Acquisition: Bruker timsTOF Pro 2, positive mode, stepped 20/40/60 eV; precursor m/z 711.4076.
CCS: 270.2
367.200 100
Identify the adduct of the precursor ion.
[2M+Na]+
Neutral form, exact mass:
344.2100
What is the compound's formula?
C20H28N2O3
State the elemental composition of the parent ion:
C40H56N4NaO6+
Formula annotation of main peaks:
367.200 C20H28N2NaO3+
